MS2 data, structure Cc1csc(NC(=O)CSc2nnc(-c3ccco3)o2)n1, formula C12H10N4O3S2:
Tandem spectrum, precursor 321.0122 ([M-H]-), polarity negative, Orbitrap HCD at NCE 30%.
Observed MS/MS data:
"41.9980","18" (CNO-);
"57.9751","14" (CNS-);
"79.0183","10";
"107.0245","7" (C5H3N2O-);
"113.9887","4" (C3H2N2OS-);
"114.0012","8";
"115.9805","100";
"135.0192","28" (C6H3N2O2-);
"138.0124","23";
"150.0300","12";
"166.9912","64" (C6H3N2O2S-);
"169.9843","12";
"209.0017","9" (C8H5N2O3S-);
"211.9949","10";
"247.0285","90";
"321.0092","6" (C12H9N4O3S2-)
